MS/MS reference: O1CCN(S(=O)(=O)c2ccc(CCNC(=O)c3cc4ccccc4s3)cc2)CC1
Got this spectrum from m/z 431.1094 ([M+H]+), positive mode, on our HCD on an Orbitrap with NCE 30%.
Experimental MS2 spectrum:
<data>
  <pt mass="86.0599" h="47" ion="C4H8NO+"/>
  <pt mass="135.0262" h="16" ion="C8H7S+"/>
  <pt mass="161.0054" h="100" ion="C9H5OS+"/>
  <pt mass="167.0160" h="61" ion="C8H7O2S+"/>
  <pt mass="280.0791" h="16" ion="C17H14NOS+"/>
  <pt mass="296.0740" h="10"/>
  <pt mass="297.0905" h="24" ion="C13H17N2O4S+"/>
  <pt mass="431.1084" h="14" ion="C21H23N2O4S2+"/>
</data>
